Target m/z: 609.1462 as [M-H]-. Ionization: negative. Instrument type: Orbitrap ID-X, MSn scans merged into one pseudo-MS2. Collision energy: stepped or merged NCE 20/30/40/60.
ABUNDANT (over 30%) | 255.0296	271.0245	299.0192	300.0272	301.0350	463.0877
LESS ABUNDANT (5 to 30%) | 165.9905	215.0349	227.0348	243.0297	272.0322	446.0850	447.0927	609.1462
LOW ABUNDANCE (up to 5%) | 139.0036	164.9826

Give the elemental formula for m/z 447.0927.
C21H19O11-
Neutral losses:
C6H10O4 (an anhydro-deoxyhexose) to 463.0877, C6H10O5 (an anhydrohexose) to 447.0927
Elemental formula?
C27H30O16
Natural-product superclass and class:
Shikimates and Phenylpropanoids > Flavonoids
Substructure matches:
phenol; alcohol; glycoside; benzene ring
Molecular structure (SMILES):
CC1OC(Oc2cc(O)c3c(=O)c(OC4OC(CO)C(O)C(O)C4O)c(-c4ccc(O)cc4)oc3c2O)C(O)C(O)C1O
Compound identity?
Sinocrassoside C1
